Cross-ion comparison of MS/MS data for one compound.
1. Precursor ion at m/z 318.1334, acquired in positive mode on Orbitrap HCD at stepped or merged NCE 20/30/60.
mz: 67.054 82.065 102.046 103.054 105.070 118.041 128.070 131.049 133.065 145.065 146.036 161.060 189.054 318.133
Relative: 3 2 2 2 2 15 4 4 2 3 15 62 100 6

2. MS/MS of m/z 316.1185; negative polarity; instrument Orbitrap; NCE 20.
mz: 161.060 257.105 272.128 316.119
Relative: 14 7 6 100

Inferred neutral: 317.1261 from 318.1334 as [M+H]+, 317.1258 from 316.1185 as [M-H]-
Deduce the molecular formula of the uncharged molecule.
C17H19NO5
Major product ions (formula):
from the [M+H]+ precursor, 189.054 C11H9O3+; 161.060 C10H9O2+; 146.036 C9H6O2+; 128.070 C6H10NO2+; 118.041 C8H6O+
Top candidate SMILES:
COc1ccc2c(c1)C=C(C(=O)N1CCC(C(=O)O)CC1)CO2
